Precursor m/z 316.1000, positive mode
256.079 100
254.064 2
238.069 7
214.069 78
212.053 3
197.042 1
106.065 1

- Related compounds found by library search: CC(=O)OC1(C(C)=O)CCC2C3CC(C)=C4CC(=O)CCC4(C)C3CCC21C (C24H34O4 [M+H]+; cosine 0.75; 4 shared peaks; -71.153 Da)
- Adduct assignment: [M+H]+
- Which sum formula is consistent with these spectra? C17H17NO3S
- Proposed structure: CC(=O)Nc1ccc(Sc2ccccc2COC(C)=O)cc1
- Proper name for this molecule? 2-{[4-(acetylamino)phenyl]sulfanyl}benzyl acetate
- MS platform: Orbitrap ID-X
- Collision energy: NCE 20
